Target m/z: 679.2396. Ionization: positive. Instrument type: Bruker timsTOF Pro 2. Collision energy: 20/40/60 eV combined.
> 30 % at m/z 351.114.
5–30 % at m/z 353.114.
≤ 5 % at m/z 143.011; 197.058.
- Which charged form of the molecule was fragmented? [2M+Na]+
- Identify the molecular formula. C18H20N2O2S
- Product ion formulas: 351.114 C18H20N2NaO2S+
- Give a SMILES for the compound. Cc1csc(N(C(=O)c2ccccc2OCC2CC2)C2CC2)n1
